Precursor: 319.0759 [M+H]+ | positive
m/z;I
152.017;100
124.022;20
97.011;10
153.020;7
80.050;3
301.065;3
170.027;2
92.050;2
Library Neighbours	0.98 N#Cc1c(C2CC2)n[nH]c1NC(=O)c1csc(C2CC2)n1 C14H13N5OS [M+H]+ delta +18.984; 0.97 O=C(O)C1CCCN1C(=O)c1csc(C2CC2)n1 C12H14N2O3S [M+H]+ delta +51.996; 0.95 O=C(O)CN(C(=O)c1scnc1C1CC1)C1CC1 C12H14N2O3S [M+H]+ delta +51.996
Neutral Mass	318.0674
Candidate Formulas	C15H14N2O4S (+3.8 ppm), C16H15FN2S2 (+8.0 ppm), C11H18Cl2F2N2O2 (-8.5 ppm), C20H14O2S (-8.9 ppm); 81 CHNOPSFCl formulas within 10 ppm
Formula	C15H14N2O4S
Fragments	152.017 C7H6NOS+; 124.022 C6H6NS+; 80.050 C5H6N+
Smiles	O=C(O)COc1cccc(NC(=O)c2csc(C3CC3)n2)c1
Name	2-[3-(2-cyclopropyl-1,3-thiazole-4-amido)phenoxy]acetic acid
Instrument	Bruker timsTOF Pro 2
Collision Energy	40 eV
Ccs	170.2
